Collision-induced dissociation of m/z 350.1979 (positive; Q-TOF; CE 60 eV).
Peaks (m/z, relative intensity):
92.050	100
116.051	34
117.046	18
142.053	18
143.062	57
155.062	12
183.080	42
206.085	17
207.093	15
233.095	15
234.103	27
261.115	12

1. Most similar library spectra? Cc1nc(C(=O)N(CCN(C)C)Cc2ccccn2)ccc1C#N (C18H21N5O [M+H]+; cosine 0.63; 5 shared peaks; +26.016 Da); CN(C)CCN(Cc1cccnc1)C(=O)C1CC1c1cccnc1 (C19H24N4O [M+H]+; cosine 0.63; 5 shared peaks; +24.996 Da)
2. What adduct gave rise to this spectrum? [M+H]+
3. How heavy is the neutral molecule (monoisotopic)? 349.1903
4. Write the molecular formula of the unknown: C20H23N5O
5. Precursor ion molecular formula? C20H24N5O+
6. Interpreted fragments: 207.093 C14H11N2+; 206.085 C14H10N2+; 155.062 C10H7N2+; 143.062 C9H7N2+; 142.053 C9H6N2+; 117.046 C7H5N2+; 116.051 C8H6N+; 92.050 C6H6N+
7. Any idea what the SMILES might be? CN(C)CCN(Cc1ccncc1)C(=O)c1cccc(-n2cccn2)c1
